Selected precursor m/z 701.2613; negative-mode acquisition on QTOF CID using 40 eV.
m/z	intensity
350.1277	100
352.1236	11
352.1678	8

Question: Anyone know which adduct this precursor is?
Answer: [2M-H]-
Question: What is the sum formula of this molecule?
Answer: C17H22ClN3O3
Question: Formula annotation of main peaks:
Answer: 350.1277 C17H21ClN3O3-
